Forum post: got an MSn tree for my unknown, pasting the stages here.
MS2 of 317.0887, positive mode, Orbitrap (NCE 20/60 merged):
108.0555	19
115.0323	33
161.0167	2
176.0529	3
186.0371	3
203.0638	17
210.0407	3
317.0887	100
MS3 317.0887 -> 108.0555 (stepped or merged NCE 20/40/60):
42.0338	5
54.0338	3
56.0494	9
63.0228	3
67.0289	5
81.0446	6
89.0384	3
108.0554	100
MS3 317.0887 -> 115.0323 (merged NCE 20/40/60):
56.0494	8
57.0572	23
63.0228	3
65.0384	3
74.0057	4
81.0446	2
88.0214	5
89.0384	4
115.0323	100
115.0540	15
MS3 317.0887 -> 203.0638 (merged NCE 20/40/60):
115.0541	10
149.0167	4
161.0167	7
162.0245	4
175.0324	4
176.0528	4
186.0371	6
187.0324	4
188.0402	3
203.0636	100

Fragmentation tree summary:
C15H17N4S2+ -(C11H10N2S)-> C4H7N2S+
C15H17N4S2+ -(C4H6N2S)-> C11H11N2S+
Q: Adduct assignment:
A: [M+H]+
Q: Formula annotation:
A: C15H16N4S2
Q: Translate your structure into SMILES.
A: S(c1ncnc2sc3c(c12)CCCCC3)c1nccn1C
